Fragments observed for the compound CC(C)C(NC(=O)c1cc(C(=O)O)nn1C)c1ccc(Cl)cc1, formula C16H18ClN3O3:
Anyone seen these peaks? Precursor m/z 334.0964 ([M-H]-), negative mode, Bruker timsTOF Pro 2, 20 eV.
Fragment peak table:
> 30 %: m/z 125.035 [C5H5N2O2-],334.096 [C16H17ClN3O3-]
5–30 %: m/z 208.053 [C11H11ClNO-],263.096,290.106 [C15H17ClN3O-]
≤ 5 %: m/z 81.046 [C4H5N2-],110.011,291.043 [C13H10ClN3O3-]
CCS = 190.9
